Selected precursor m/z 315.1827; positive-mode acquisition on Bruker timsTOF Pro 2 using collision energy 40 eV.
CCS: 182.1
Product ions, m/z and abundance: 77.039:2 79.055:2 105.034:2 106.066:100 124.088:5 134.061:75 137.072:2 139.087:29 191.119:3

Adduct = [M+H]+
Fragments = 139.087 C7H11N2O+; 134.061 C8H8NO+; 106.066 C7H8N+
Diagnostic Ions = 105.034 = benzoyl, 77.039 = phenyl
Formula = C17H22N4O2
Smiles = Cc1nnc(C2CCCN(Cc3ccc(C(N)=O)cc3)C2C)o1
